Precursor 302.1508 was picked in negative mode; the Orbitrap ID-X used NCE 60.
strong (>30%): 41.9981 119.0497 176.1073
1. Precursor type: [M-H]-
2. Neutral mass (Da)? 303.1583
3. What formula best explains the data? C16H21N3O3
4. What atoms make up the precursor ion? C16H20N3O3-
5. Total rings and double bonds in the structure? 8
6. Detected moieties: amide, phenol, urea, benzene ring, piperidine
7. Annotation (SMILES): C1CC1(NC(N)=O)C(=O)N1CCC(c2ccc(O)cc2)CC1
